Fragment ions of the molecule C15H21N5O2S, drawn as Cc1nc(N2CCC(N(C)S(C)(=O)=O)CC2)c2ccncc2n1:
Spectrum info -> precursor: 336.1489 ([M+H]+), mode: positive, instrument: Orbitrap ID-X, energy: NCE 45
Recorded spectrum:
Strong	336.1492 [C15H22N5O2S+]	256.1557 [C14H18N5+]	242.1401 [C13H16N5+]	200.1055 [C11H12N4+]	187.0977 [C10H11N4+]
Medium	228.1245 [C12H14N5+]	227.1291 [C13H15N4+]	199.0978 [C11H11N4+]	185.0821 [C10H9N4+]	173.0820 [C9H9N4+]
Weak	213.1136 [C12H13N4+]	188.1055 [C10H12N4+]	84.0804 [C5H10N+]	70.0648 [C4H8N+]
